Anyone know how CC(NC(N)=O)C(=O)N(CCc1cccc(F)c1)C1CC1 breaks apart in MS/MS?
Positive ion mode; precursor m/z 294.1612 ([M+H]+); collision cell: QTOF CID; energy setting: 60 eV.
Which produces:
big peaks (> 30 %) at m/z 77.0386,103.0542,123.0618.
mid-size peaks (5–30 %) at m/z 97.0426,102.0490,121.0429.
small peaks (≤ 5 %) at m/z 70.0638,78.0460,91.0574,94.0635,95.0289,95.0337.
Collision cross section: 162.5
